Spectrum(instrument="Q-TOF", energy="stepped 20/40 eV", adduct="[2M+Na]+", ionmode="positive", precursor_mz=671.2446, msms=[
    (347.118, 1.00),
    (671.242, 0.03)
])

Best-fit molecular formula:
C19H17FN2O2
Total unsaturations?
12
